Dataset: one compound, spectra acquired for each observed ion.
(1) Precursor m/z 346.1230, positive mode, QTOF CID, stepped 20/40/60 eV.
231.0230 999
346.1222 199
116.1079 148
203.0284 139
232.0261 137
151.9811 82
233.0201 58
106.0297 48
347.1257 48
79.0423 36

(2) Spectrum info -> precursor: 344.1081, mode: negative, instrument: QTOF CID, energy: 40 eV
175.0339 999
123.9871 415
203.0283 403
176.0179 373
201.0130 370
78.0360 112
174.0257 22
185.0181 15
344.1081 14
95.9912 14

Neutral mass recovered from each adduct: 345.1157 from 346.1230 as [M+H]+, 345.1154 from 344.1081 as [M-H]-.
formula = C17H19N3O3S
fragments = from the [M+H]+ precursor, 231.0230 C11H7N2O2S+; 203.0284 C10H7N2OS+; 151.9811 C6H2NO2S+; 116.1079 C6H14NO+; 106.0297 C6H4NO+
smiles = O=C(Nc1ccsc1C(=O)NCC1CCCCO1)c1ccncc1
